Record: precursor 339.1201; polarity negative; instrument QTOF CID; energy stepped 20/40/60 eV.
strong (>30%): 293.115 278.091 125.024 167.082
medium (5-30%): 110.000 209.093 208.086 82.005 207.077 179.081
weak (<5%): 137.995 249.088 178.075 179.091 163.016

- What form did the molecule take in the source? [M+HCOO]-
- What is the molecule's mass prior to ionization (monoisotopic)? 294.1216
- Which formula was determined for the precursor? C15H19N2O7-
- Assignment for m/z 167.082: C8H11N2O2-
- Elemental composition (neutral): C14H18N2O5
- In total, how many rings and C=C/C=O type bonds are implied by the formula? 7
- Functional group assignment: amide, methoxy, piperidine
- Structure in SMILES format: CNC(=O)C1CCCCN1C(=O)c1cc(=O)c(OC)co1
